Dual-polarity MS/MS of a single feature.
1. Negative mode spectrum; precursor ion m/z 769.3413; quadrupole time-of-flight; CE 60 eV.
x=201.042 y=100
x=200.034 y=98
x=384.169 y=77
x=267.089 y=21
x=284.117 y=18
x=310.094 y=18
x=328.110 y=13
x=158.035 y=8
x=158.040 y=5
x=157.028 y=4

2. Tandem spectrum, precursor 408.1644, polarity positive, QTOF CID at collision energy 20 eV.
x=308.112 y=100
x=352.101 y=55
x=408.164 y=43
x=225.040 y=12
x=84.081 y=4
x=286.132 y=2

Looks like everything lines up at 385.1743 from 769.3413 as [2M-H]-, 385.1752 from 408.1644 as [M+Na]+ neutral.
Formula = C19H23N5O4
Fragments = from the [2M-H]- precursor, 284.117 C14H14N5O2-, 267.089 C14H11N4O2-, 201.042 C9H5N4O2-, 158.035 C8H4N3O-
Smiles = CC(C)(C)OC(=O)NC1(c2noc(-c3cccc4[nH]c(=O)[nH]c34)n2)CCCC1
Name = tert-butyl N-{1-[5-(2-oxo-2,3-dihydro-1H-1,3-benzodiazol-4-yl)-1,2,4-oxadiazol-3-yl]cyclopentyl}carbamate
